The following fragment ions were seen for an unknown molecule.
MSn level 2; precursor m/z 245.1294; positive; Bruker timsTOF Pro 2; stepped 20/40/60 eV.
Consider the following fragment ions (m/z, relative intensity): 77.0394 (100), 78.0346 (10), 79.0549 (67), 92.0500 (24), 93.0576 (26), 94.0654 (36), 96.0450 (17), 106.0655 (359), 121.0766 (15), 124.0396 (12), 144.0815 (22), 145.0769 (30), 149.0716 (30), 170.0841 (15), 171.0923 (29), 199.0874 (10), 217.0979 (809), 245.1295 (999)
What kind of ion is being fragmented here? [M+H]+
Neutral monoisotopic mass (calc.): 244.1212
For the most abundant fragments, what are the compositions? 217.0979 C12H13N2O2+; 145.0769 C9H9N2+; 106.0655 C7H8N+; 94.0654 C6H8N+; 79.0549 C6H7+; 77.0394 C6H5+
Looking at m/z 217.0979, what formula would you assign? C12H13N2O2+
What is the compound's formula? C14H16N2O2
Functional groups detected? imide; pyridine
Annotation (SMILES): Cc1cncc(CN2C(=O)CC3(CCC3)C2=O)c1
